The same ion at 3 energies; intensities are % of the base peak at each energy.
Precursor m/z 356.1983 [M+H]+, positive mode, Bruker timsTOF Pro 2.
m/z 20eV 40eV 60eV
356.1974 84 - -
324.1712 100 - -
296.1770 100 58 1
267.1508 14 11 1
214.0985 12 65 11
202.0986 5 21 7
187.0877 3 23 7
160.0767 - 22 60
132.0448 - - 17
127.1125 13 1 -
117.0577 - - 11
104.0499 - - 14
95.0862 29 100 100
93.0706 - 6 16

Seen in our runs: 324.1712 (C19H22N3O2+) tops the low-energy scan, 95.0862 (C7H11+) tops the high-energy scan.
{"fragments": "324.1712 C19H22N3O2+, 296.1770 C18H22N3O+, 267.1508 C17H19N2O+, 214.0985 C12H12N3O+, 202.0986 C11H12N3O+, 187.0877 C11H11N2O+, 160.0767 C10H10NO+, 132.0448 C8H6NO+", "formula": "C20H25N3O3", "name": "1-(3-{5-[1-(2-methoxyethyl)cyclopentyl]-1,2,4-oxadiazol-3-yl}phenyl)pyrrolidin-2-one", "smiles": "C1CCN(c2cccc(-c3noc(C4(CCOC)CCCC4)n3)c2)C1=O"}
